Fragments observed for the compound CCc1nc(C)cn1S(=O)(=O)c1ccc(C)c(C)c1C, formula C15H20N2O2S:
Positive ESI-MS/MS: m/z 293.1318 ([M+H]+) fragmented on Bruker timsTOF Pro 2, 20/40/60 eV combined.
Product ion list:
77.0386 → 9 "C6H5+"
79.0543 → 4
91.0543 → 37
93.0701 → 3
95.0608 → 2 "C5H7N2+"
103.0544 → 7 "C8H7+"
104.0622 → 9 "C8H8+"
109.0764 → 9 "C6H9N2+"
111.0917 → 2 "C6H11N2+"
115.0546 → 4
117.0702 → 9 "C9H9+"
119.0859 → 100 "C9H11+"
183.0481 → 10 "C9H11O2S+"
293.1324 → 33 "C15H21N2O2S+"
CCS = 165.6
